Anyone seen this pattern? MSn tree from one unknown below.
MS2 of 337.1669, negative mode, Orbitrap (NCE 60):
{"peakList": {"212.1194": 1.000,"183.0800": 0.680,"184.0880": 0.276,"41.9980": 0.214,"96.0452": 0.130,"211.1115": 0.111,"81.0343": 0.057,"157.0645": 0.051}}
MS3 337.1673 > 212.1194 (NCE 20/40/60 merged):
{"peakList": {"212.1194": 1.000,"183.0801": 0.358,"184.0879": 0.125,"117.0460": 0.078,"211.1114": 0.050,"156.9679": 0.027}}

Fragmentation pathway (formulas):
C19H21N4O2- -(C6H7NO2)-> C13H14N3-
ADDUCT: [M-H]-
FORMULA: C19H22N4O2
SMILES: n1cc2n(c1-c1ccc(NC(=O)C3CCCC(=O)N3)cc1)CCCC2
